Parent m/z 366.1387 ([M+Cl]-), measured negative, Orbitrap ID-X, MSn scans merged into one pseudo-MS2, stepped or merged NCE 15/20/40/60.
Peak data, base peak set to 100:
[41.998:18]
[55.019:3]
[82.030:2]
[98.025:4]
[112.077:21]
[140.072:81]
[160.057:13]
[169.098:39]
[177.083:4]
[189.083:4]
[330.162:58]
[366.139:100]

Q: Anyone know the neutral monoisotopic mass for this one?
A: 331.1696
Q: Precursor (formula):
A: C18H22ClFN3O2-
Q: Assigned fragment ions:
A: 330.162 C18H21FN3O2-; 169.098 C8H13N2O2-; 140.072 C7H10NO2-
Q: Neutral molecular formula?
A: C18H22FN3O2
Q: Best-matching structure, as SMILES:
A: CC(C)NC(=O)C1CC(=O)N(CCc2c[nH]c3ccc(F)cc23)C1
